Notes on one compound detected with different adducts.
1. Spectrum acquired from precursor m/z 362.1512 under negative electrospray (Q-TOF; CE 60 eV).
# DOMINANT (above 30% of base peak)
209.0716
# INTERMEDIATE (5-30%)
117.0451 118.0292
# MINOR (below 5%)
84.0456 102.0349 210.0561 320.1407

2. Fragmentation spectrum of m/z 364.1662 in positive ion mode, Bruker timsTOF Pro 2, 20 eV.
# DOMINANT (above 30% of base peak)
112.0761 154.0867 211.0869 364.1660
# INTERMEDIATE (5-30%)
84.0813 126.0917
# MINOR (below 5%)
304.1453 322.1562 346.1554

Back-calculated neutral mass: 363.1585 from 362.1512 as [M-H]-; 363.1589 from 364.1662 as [M+H]+.
FORMULA	C21H21N3O3
FRAGMENTS	from the [M+H]+ precursor, 211.0869 C13H11N2O+, 154.0867 C8H12NO2+, 126.0917 C7H12NO+, 112.0761 C6H10NO+, 84.0813 C5H10N+
SMILES	CC(=O)N1CCCC(C(=O)Nc2ccc(-c3nc4ccccc4o3)cc2)C1
